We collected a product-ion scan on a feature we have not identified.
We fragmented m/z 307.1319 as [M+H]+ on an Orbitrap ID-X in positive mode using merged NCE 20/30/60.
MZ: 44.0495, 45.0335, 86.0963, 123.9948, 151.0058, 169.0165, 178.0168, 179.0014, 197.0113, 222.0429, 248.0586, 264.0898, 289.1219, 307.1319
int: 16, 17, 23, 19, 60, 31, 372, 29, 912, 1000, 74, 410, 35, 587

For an [M+H]+ ion, the uncharged species has mass 307.1319 - 1.0073 = 306.1246 Da.
Taking C15H19ClN4O from the 21 candidates at 5 ppm (-0.4 ppm error, RDBE 8).
Annotated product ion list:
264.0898 C13H15ClN3O+, loss of C2H5N
248.0586 C12H11ClN3O+, loss of C3H9N
222.0429 C10H9ClN3O+, loss of C5H11N
178.0168 C8H5ClN3+, loss of C7H15NO
151.0058 C7H4ClN2+, loss of C8H16N2O
Interpreted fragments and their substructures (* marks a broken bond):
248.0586 *CCN(CC*)C(=O)c1cn2cc(Cl)ccc2n1
151.0058 *c1cn2cc(Cl)ccc2n1
Final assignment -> 1-{6-CHLOROIMIDAZO[1,2-A]PYRIDINE-2-CARBONYL}-4-PROPYLPIPERAZINE, C15H19ClN4O, CCCN1CCN(C(=O)c2cn3cc(Cl)ccc3n2)CC1
